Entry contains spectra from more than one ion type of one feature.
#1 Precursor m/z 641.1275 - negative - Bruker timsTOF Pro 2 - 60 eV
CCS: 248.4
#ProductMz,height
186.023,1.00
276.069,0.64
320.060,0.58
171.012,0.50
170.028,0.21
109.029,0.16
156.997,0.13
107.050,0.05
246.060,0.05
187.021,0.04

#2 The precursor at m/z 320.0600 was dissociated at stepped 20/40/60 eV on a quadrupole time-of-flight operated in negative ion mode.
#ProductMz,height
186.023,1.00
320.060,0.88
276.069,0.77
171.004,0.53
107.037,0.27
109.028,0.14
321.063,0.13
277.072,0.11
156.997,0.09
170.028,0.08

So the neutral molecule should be 321.0674 from 641.1275 as [2M-H]-, 321.0673 from 320.0600 as [M-H]-.
{"formula": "C15H15NO5S", "fragments": "from the [M-H]- precursor, 276.069 C14H14NO3S-, 186.023 C7H8NO3S-, 170.028 C7H8NO2S-, 156.997 C6H5O3S-", "smiles": "COc1cccc(S(=O)(=O)NCc2ccc(C(=O)O)cc2)c1", "name": "4-[(3-methoxybenzenesulfonamido)methyl]benzoic acid"}
